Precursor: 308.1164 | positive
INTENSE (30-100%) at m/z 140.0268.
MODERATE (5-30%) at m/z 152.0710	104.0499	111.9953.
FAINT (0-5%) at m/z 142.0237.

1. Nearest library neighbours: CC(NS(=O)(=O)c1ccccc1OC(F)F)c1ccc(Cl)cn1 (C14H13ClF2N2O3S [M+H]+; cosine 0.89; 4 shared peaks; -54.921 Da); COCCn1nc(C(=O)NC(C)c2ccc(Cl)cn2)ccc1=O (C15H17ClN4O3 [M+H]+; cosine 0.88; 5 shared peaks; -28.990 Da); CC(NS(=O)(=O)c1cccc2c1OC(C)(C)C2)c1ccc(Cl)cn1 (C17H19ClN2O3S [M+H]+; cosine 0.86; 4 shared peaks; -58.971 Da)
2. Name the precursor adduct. [M+H]+
3. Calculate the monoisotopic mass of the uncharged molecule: 307.1088
4. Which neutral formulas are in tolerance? C7H20Cl2FN7O (+0.3 ppm), C10H15F2N5O4 (-0.3 ppm), C15H18ClN3O2 (+1.2 ppm), C11H11F2N9 (-4.6 ppm); 42 CHNOPSFCl formulas within 10 ppm
5. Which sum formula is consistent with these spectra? C15H18ClN3O2
6. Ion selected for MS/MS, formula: C15H19ClN3O2+
7. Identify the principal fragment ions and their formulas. 152.0710 C8H10NO2+; 140.0268 C7H7ClN+; 111.9953 C5H3ClN+; 104.0499 C7H6N+
8. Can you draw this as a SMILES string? CC(NC(=O)c1cc(C(C)(C)C)on1)c1ccc(Cl)cn1
9. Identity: 5-tert-butyl-N-[(1S)-1-(5-chloropyridin-2-yl)ethyl]-1,2-oxazole-3-carboxamide
10. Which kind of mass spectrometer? Bruker timsTOF Pro 2
11. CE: 40 eV
12. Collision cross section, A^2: 178.4
